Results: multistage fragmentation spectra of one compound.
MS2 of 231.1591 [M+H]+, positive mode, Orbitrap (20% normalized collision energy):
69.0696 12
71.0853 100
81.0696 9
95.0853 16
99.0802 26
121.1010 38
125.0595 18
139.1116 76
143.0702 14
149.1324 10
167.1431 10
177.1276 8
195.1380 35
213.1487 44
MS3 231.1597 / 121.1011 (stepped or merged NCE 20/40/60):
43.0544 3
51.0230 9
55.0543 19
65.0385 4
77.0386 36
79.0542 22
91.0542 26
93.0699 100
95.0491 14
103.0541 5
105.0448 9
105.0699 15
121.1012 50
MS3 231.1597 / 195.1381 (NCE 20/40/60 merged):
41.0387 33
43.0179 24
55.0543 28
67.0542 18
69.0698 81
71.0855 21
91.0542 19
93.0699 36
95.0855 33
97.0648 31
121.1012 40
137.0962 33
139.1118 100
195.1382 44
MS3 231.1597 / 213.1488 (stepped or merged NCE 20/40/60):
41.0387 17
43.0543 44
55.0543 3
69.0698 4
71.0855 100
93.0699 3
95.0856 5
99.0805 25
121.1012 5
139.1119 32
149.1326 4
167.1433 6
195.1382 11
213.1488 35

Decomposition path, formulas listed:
C12H23O4+, minus C3H10O4 gives C9H13+
C12H23O4+, minus H4O2 gives C12H19O2+
C12H23O4+, minus H2O gives C12H21O3+
Q: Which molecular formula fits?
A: C12H22O4
Q: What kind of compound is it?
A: Organoheterocyclic compounds > Oxolanes
Q: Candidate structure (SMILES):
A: C1CC(C(C)C(=O)O)OC1C(C)C(O)CC
